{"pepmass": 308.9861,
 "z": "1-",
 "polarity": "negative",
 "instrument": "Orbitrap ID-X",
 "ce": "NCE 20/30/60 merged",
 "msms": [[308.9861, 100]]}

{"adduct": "[M-H]-", "formula": "C10H12Cl2N2O3S", "precursor_ion": "C10H11Cl2N2O3S-", "rdbe": "5"}
